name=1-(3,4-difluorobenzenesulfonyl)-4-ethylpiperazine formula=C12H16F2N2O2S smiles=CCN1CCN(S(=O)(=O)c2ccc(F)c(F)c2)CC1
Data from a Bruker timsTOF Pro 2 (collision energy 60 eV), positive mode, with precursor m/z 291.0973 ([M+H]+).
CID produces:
          mz    Intensity   annotation
======================================
     70.0653           10       C4H8N+
     72.0809          100      C4H10N+
     84.0680            2      C4H8N2+
     99.0920           17     C5H11N2+
    113.0200            3      C6H3F2+
    114.0375            5
Collision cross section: 159.6
